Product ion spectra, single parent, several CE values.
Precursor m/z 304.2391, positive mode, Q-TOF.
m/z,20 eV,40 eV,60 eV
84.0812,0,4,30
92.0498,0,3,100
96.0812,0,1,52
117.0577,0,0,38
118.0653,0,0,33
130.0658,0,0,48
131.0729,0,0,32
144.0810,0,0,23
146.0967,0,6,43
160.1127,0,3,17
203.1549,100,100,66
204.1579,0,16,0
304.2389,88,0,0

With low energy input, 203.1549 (C13H19N2+) is the prominent product ion; with high energy input, 92.0498 (C6H6N+) is.
Adduct	[M+H]+
Fragments	203.1549 C13H19N2+; 160.1127 C11H14N+; 146.0967 C10H12N+; 144.0810 C10H10N+; 131.0729 C9H9N+; 130.0658 C9H8N+; 118.0653 C8H8N+; 117.0577 C8H7N+
Formula	C18H29N3O
Smiles	C(C)(C(=O)NCC(C)C)N1CCC(Cc2cccnc2)CC1
